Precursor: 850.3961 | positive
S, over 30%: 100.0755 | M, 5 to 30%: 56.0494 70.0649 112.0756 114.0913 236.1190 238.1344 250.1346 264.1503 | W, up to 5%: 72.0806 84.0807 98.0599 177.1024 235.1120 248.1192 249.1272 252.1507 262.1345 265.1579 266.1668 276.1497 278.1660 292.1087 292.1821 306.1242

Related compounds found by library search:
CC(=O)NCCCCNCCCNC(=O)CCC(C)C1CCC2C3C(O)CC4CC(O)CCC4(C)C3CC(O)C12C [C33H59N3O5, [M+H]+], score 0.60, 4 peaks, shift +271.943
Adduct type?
[M+H]+
State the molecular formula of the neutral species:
C46H55N7O7S
Anything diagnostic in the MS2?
100.0755 = methylene-morpholinium
Note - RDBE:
23
Structure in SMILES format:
C1CN(c2ccc(OCc3c(-c4cccc5c(CCCOc6cccc7ccccc67)c(C(=O)O)n(CCN6CCOCC6)c45)c(C)nn3C)cc2)CCN1S(=O)(=O)N(C)C
Instrument:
Orbitrap ID-X
Energy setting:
60% (normalized)
